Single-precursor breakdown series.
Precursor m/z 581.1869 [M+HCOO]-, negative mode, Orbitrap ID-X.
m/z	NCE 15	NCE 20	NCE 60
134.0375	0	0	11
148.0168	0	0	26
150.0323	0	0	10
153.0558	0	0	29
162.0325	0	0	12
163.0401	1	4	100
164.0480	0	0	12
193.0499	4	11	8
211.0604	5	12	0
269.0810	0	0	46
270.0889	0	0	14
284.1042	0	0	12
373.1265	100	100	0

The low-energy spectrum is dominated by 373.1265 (C20H21O7-), the high-energy spectrum by 163.0401 (C9H7O3-).
fragments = 373.1265 C20H21O7-; 211.0604 C10H11O5-; 193.0499 C10H9O4-; 164.0480 C9H8O3-; 163.0401 C9H7O3-; 162.0325 C9H6O3-; 153.0558 C8H9O3-; 150.0323 C8H6O3-
formula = C26H32O12
np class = Shikimates and Phenylpropanoids > Lignans
name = 8-Hydroxypinoresinol 4'-glucoside
smiles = COc1cc(C2OCC3C(c4ccc(OC5OC(CO)C(O)C(O)C5O)c(OC)c4)OCC23O)ccc1O
